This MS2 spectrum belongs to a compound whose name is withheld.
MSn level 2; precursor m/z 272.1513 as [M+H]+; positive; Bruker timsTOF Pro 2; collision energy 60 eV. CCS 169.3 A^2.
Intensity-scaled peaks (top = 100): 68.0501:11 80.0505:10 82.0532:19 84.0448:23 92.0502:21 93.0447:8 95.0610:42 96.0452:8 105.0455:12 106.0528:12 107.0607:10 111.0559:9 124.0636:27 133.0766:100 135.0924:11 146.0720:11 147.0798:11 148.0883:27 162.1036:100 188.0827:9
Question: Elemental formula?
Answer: C14H17N5O
Question: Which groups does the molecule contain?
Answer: aniline nitrogen; pyrimidine
Question: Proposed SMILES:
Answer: Cc1cc(NCc2nc(C)cc(=O)[nH]2)nc(C2CC2)n1
